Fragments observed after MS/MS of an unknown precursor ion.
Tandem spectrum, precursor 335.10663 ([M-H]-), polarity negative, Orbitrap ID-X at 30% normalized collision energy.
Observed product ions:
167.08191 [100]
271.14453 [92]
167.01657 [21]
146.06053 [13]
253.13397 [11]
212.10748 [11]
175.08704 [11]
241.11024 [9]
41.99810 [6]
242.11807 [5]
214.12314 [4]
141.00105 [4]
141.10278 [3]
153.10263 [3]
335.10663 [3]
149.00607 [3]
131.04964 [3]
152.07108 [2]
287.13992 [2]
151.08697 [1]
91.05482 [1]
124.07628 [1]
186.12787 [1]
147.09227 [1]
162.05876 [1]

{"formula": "C16H20N2O4S", "smiles": "CNC(=O)C1(NC(=O)C2Cc3ccccc3S2(=O)=O)CCCC1"}
